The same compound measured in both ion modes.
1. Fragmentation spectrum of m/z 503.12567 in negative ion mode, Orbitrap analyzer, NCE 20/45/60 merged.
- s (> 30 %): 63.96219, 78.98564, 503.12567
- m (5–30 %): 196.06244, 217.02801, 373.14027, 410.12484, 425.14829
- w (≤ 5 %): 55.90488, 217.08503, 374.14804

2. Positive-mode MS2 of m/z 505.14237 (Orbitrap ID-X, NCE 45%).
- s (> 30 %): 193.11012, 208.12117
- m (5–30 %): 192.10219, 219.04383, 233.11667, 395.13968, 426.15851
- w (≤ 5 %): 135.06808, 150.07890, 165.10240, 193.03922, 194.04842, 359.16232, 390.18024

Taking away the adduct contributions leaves 504.1329 from 503.12567 as [M-H]-; 504.1351 from 505.14237 as [M+H]+.
formula: C22H25ClN6O4S
fragments: from the [M-H]- precursor, 425.14829 C21H22ClN6O2-; 196.06244 C10H6N5-; 78.98564 CH3O2S-; 63.96219 O2S-
class: Organoheterocyclic compounds > Oxazinanes > Morpholines
smiles: COc1cc(N2CCOCC2)ccc1Nc1ncc(Cl)c(Nc2ccccc2NS(C)(=O)=O)n1
